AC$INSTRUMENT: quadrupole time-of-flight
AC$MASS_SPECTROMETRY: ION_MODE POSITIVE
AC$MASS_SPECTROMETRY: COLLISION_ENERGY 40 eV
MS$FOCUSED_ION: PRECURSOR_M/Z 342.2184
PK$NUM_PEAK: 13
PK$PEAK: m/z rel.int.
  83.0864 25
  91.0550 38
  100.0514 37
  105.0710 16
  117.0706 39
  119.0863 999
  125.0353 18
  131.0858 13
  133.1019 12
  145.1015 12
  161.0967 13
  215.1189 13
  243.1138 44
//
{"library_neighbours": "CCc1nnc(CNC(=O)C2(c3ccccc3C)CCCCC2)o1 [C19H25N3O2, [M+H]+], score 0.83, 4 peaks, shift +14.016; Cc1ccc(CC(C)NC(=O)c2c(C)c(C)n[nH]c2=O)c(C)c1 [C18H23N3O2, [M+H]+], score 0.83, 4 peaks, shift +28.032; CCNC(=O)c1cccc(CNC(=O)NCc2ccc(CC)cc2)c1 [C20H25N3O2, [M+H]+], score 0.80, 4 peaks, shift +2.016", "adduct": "[M+H]+", "neutral_mass": "341.2103", "formula": "C20H27N3O2", "smiles": "Cc1ccccc1C(C)Cc1nc(CC(=O)NC2CCCCC2)no1"}
